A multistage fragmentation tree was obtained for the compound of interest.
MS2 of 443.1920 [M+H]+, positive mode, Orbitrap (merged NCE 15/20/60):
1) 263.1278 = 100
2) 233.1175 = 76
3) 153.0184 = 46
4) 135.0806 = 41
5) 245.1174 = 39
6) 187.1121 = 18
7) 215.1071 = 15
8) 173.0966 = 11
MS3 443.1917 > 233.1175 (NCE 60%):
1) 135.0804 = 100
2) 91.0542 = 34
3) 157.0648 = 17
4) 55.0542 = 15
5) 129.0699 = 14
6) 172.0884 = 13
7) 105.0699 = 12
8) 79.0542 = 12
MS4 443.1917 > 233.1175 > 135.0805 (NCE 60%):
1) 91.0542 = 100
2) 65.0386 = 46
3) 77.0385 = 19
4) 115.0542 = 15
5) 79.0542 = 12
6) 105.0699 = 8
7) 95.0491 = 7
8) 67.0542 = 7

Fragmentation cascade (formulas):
C21H31O10+ -(C7H14O7)-> C14H17O3+ -(C5H6O2)-> C9H11O+
formula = C21H30O10
class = Sesquiterpenoids
np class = Terpenoids / Apocarotenoids / Apocarotenoids(ε-)
smiles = CC(C=CC1(O)C(C)=CC(=O)CC1(C)COC1OC(CO)C(O)C(O)C1O)=CC(=O)O
reported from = Persea americana
